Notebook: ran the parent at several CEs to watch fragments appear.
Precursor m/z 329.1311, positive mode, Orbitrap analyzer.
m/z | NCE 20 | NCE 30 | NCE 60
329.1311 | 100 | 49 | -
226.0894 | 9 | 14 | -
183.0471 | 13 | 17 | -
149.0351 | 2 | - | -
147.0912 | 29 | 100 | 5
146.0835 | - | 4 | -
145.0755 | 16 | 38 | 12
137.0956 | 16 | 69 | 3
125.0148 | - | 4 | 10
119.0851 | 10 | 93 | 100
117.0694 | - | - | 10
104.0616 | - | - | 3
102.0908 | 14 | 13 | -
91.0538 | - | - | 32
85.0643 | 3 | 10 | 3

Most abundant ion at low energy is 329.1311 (C18H21N2O2S+); at high energy it is 119.0851 (C9H11+).
1. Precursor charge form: [M+H]+
2. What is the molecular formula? C18H20N2O2S
3. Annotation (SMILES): Cc1cc(C)c(S(=O)(=O)N2CCN=C2c2ccccc2)c(C)c1
